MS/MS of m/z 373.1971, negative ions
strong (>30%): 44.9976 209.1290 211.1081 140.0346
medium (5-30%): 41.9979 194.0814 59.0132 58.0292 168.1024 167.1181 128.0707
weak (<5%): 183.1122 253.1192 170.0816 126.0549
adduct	[M+HCOO]-
neutral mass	328.1998
formula	C16H28N2O5
fragments	211.1081 C10H15N2O3-; 209.1290 C11H17N2O2-; 44.9976 CHO2-
class	Carboxylic acids and derivatives / Amino acids, peptides, and analogues
smiles	CCCC(NC(=O)OC(C)(C)C)C(OC(C)=O)C(=O)NC1CC1
instrument	Orbitrap ID-X
collision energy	merged NCE 20/60
